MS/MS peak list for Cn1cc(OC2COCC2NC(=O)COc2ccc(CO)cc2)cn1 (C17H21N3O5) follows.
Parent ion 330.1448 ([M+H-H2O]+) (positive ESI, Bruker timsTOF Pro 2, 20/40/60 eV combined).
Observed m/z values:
strong (>30%): 111.056 330.145
medium (5-30%): 121.066 125.072 182.093 196.109 224.104 302.150
CCS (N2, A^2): 172.3
